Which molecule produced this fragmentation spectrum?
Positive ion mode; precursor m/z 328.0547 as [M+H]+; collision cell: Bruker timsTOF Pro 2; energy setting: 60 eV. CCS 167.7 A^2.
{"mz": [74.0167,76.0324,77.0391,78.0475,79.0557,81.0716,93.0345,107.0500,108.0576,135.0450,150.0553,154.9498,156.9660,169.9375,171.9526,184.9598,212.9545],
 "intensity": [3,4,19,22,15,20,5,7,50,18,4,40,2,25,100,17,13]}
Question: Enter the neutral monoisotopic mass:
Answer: 327.0470
Question: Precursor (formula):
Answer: C14H19BrNO3+
Question: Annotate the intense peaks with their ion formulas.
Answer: 171.9526 C6H5BrO+; 169.9375 C6H3BrO+; 154.9498 C6H4Br+; 135.0450 C8H7O2+; 108.0576 C7H8O+; 81.0716 C6H9+; 78.0475 C6H6+; 77.0391 C6H5+
Question: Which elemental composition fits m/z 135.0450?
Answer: C8H7O2+
Question: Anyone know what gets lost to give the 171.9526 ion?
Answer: C8H14NO2
Question: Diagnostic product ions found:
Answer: 135.0450 = methylenedioxybenzyl or methoxybenzoyl, 77.0391 = phenyl
Question: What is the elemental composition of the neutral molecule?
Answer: C14H18BrNO3
Question: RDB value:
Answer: 6
Question: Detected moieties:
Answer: amide, alcohol, methoxy, benzene ring, aryl bromide
Question: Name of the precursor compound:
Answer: 2-bromo-N-(4-hydroxycyclohexyl)-5-methoxybenzamide
Question: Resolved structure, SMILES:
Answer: COc1ccc(Br)c(C(=O)NC2CCC(O)CC2)c1
